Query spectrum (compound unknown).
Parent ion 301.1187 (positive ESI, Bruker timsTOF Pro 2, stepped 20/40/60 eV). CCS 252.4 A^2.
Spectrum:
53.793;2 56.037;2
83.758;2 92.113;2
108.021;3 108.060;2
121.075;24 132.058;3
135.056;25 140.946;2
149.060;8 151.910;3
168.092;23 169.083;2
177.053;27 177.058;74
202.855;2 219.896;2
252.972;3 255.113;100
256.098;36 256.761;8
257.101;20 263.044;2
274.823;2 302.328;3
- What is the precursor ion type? [M+H]+
- what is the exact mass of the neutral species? 300.1110
- Report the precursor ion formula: C16H17N2O4+
- Base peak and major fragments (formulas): 256.098 C15H14NO3+, 255.113 C15H15N2O2+, 135.056 C7H7N2O+
- Determine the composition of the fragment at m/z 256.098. C15H14NO3+
- What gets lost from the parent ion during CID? CH3NO (formamide (or NH3 + CO)) to 256.098, CH2O2 (formic acid (or H2O + CO)) to 255.113
- What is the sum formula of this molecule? C16H16N2O4
- What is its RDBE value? 10
- What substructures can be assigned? carboxylic acid; amide; benzene ring
- Elucidated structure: Cn1cccc1C(=O)NC(C(=O)O)c1ccc2c(c1)CCO2
